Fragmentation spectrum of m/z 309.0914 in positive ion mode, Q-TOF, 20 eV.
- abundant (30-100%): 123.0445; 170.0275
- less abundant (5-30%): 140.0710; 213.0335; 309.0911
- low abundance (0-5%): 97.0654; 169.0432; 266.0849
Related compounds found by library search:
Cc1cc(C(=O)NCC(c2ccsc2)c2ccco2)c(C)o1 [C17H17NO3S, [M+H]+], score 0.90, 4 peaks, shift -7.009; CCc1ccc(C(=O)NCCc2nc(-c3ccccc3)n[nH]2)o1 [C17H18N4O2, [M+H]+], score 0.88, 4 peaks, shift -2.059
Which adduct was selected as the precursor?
[M+H]+
Anyone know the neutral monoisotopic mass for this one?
308.0831
Q: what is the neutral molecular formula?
C14H16N2O4S
Formula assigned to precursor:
C14H17N2O4S+
Which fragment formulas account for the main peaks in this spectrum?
170.0275 C7H8NO2S+; 140.0710 C7H10NO2+; 123.0445 C7H7O2+
Which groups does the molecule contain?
carboxylic acid, amide, furan, thiazole
Proposed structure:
Cc1cc(C)c(C(=O)NC(C)c2nc(C)c(C(=O)O)s2)o1
